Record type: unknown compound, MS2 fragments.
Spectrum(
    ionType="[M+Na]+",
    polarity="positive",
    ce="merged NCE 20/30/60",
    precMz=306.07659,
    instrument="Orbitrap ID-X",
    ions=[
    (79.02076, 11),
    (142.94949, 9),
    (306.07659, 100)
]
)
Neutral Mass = 283.0878
Formula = C13H17NO4S
Groups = carboxylic acid; sulfonamide; benzene ring; piperidine
Smiles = Cc1ccc(S(=O)(=O)N2CCCCC2C(=O)O)cc1
